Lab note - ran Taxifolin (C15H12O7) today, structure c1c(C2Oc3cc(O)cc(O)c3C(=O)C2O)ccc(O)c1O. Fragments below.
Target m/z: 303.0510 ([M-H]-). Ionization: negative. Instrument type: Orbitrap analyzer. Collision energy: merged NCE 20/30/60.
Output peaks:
57.034=42%,83.013=15%,123.045=13%,125.024=100%,153.019=15%,175.040=20%,177.019=29%,178.998=12%,217.050=14%,275.055=12%,285.039=99%,303.049=20%
